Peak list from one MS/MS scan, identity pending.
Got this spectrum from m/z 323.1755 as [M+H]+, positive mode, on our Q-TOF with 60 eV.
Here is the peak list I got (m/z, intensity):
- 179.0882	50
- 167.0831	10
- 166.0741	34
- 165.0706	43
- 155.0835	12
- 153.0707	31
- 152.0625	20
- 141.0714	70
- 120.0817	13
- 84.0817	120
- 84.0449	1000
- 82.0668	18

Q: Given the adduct [M+H]+, what is the neutral mass? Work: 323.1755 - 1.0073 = 322.1682 Da.
28 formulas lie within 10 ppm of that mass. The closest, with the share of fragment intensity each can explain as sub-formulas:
C20H22N2O2 +0.3 ppm, 100%
C10H20F2N8O2 +1.5 ppm, 99%
C13H22N8S -1.8 ppm, 97%
C13H19FN8O +5.1 ppm, 96%
C16H18N8 +8.6 ppm, 96%
Rather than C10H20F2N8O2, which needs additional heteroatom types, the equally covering C20H22N2O2 is selected (+0.3 ppm, RDBE 11).
Major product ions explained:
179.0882 C14H11+, loss of C6H12N2O2
166.0741 C8H10N2O2+, loss of C12H13
165.0706 C13H9+, loss of C7H14N2O2
153.0707 C12H9+, loss of C8H14N2O2
141.0714 C11H9+, loss of C9H14N2O2
84.0817 C5H10N+, loss of C15H13NO2; tetrahydropyridinium (piperidine type)
84.0449 C4H6NO+, loss of C16H17NO
Fragment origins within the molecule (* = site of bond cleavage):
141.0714 *C(*)c1cccc2ccccc12
84.0817 *C1CCN(*)CC1
84.0449 *C1CCC(=O)N1
Structure: O=C1CCC(C(=O)N2CCC(c3cccc4ccccc34)CC2)N1 (C20H22N2O2).
